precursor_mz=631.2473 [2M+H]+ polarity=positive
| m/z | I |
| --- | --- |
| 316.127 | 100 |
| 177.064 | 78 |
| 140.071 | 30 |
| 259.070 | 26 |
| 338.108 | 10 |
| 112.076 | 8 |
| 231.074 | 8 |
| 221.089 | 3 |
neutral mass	315.1195
formula	C14H16F3N3O2
precursor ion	C28H33F6N6O4+
smiles	CCN1CC(C(=O)N(CC(F)(F)F)c2ccccn2)CC1=O
instrument	Bruker timsTOF Pro 2
collision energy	40 eV
ccs	240.2
